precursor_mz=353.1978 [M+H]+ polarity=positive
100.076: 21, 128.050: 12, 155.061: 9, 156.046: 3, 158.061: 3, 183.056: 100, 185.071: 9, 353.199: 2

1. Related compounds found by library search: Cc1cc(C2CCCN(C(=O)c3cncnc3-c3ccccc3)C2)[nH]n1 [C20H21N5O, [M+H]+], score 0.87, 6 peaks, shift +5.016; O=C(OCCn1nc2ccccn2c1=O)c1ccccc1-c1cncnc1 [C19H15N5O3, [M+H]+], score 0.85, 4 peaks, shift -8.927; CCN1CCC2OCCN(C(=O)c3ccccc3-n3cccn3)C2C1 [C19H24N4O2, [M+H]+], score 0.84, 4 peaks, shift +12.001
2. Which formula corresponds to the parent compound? C20H24N4O2
3. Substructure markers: 100.076 = methylene-morpholinium
4. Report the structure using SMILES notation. O1CCN(CC2CCN(C(=O)c3cncnc3-c3ccccc3)C2)CC1
5. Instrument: Bruker timsTOF Pro 2
6. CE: 40 eV
7. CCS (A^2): 177.8
